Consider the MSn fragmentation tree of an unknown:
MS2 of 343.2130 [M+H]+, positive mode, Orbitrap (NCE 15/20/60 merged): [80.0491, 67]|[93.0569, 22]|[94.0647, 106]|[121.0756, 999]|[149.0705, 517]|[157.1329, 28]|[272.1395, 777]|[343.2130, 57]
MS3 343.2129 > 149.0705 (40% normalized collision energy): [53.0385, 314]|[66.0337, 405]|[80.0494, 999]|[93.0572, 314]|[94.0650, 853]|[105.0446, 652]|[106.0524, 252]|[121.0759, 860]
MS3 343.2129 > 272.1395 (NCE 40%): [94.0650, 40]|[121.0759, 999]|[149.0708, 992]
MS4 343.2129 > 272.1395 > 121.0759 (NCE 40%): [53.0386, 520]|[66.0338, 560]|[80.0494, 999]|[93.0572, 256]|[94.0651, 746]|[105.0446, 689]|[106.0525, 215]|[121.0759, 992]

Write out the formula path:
C19H27N4O2+ -(C11H18N2O)-> C8H9N2O+
C19H27N4O2+ -(C4H9N)-> C15H18N3O2+ -(C8H9NO2)-> C7H9N2+
{"formula": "C19H26N4O2", "smiles": "Cc1ccc(C(CNC(=O)c2cnn(C)c2C2CC2)N2CCCC2)o1"}
